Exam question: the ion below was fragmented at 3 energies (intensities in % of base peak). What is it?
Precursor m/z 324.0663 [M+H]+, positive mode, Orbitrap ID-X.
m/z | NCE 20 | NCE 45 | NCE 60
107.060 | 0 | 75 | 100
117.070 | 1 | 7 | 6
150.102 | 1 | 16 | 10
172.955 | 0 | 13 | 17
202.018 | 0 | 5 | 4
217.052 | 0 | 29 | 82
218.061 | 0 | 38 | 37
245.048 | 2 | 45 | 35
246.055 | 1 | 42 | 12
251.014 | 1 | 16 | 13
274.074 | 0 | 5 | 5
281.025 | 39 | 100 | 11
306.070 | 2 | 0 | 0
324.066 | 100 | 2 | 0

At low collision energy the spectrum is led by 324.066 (C15H16Cl2N3O+); at high energy, 107.060 (C6H7N2+) takes over.
Label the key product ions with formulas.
281.025 C13H11Cl2N2O+, 251.014 C12H9Cl2N2+, 245.048 C13H10ClN2O+, 217.052 C12H10ClN2+, 172.955 C7H3Cl2O+, 150.102 C8H12N3+, 107.060 C6H7N2+
What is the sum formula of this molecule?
C15H15Cl2N3O
Suggested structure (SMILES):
Cc1cnc(C(=CN(C)C)C(=O)c2ccc(Cl)cc2Cl)[nH]1
